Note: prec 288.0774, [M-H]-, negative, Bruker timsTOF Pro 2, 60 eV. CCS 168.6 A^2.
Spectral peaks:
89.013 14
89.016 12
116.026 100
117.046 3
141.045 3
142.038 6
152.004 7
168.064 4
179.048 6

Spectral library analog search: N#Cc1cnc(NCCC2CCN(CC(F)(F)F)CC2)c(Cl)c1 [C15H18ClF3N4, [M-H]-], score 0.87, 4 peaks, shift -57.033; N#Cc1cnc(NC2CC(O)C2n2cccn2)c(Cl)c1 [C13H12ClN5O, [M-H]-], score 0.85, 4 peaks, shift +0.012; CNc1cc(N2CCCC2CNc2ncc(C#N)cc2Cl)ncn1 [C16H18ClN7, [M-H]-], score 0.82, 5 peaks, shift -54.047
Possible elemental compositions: C14H15ClF3N (+0.6 ppm), C12H12ClN7 (+1.4 ppm), C8H17ClFN3O5 (+2.1 ppm), C11H17Cl2N5 (-4.9 ppm), C9H15F4N3OS (-8.7 ppm); 42 CHNOPSFCl formulas within 10 ppm
Suggest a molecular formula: C12H12ClN7
Degree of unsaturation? 10
SMILES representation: N#Cc1cnc(N2CCCC(c3nnn[nH]3)C2)c(Cl)c1
